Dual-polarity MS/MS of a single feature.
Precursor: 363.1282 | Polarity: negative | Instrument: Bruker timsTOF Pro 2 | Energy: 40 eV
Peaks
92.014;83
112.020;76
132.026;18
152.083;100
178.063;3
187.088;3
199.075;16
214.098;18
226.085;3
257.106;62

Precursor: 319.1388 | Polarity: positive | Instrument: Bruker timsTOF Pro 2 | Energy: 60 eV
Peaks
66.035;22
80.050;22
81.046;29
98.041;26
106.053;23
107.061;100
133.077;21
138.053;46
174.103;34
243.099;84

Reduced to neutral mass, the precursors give 318.1300 from 363.1282 as [M+HCOO]-, 318.1315 from 319.1388 as [M+H]+.
{"formula": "C13H17F3N4O2", "fragments": "from the [M+HCOO]- precursor, 214.098 C12H12N3O-, 152.083 C7H10N3O-, 132.026 C5H4F2NO-, 112.020 C5H3FNO-, 92.014 C5H2NO-", "smiles": "COCc1nc(C)cc(N2CC(C(N)=O)C(C(F)(F)F)C2)n1", "name": "(3S,4S)-1-[2-(methoxymethyl)-6-methylpyrimidin-4-yl]-4-(trifluoromethyl)pyrrolidine-3-carboxamide"}
